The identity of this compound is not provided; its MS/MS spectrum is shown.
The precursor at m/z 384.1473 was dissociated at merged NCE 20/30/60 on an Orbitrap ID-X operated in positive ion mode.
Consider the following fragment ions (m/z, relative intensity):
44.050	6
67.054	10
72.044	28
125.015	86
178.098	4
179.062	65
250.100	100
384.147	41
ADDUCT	[M+H]+
FORMULA	C21H22ClN3O2
SMILES	O=C(NCCn1cc(-c2ccco2)cn1)C1(c2ccc(Cl)cc2)CCCC1
